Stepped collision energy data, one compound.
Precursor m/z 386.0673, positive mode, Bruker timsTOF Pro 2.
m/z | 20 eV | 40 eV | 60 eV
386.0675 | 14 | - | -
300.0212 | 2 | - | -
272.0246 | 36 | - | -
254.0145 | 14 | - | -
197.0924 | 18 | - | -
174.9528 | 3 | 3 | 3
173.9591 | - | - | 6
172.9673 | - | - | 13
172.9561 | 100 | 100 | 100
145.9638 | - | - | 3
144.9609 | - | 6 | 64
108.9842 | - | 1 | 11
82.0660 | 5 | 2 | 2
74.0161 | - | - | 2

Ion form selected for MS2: [M+H]+
Major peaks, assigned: 272.0246 C12H12Cl2NO2+, 254.0145 C12H10Cl2NO+, 197.0924 C9H13N2O3+, 172.9561 C7H3Cl2O+, 144.9609 C6H3Cl2+, 108.9842 C6H2Cl+
Suggest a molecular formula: C16H17Cl2N3O4
Tentative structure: COCc1noc(C2(NC(=O)c3ccc(Cl)cc3Cl)CCOCC2)n1
Proposed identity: 2,4-dichloro-N-{4-[3-(methoxymethyl)-1,2,4-oxadiazol-5-yl]oxan-4-yl}benzamide
